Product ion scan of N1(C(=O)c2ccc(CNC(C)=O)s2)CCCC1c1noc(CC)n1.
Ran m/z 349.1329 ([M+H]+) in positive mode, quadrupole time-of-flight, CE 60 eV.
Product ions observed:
large (above 30% of base peak): [78.034 [C5H4N+] 112.022 [C5H6NS+]]
medium (5-30%): [79.042 [C5H5N+] 110.991 [C5H3OS+] 140.018 [C6H6NOS+] 154.033 [C7H8NOS+]]
small (below 5%): [85.012 [C4H5S+] 98.014 114.018 182.025 182.036]
Ion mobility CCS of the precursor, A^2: 257.1
